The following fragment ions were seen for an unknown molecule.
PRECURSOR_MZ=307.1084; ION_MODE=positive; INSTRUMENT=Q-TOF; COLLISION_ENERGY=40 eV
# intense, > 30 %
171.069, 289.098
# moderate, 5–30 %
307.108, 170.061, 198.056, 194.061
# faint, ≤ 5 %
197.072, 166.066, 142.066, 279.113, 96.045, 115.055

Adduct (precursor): [M+H]+
Candidate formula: C18H14N2O3
SMILES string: O=C(Nc1ccccc1O)c1cccc(Oc2ccncc2)c1
